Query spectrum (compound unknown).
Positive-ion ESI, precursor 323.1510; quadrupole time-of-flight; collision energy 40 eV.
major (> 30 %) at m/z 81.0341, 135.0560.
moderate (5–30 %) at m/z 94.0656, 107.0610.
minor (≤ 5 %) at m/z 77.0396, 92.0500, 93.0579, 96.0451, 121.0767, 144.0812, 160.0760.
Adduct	[M+H]+
Neutral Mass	322.1430
Precursor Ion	C18H19N4O2+
Fragments	135.0560 C7H7N2O+; 107.0610 C6H7N2+; 96.0451 C5H6NO+; 94.0656 C6H8N+; 81.0341 C5H5O+
Formula	C18H18N4O2
Rdbe	12
Groups	amide, pyridine, furan, pyrazole
Name	N-[(furan-2-yl)methyl]-N-[(pyridin-3-yl)methyl]-1H,4H,5H,6H-cyclopenta[c]pyrazole-3-carboxamide
Smiles	O=C(c1n[nH]c2c1CCC2)N(Cc1cccnc1)Cc1ccco1
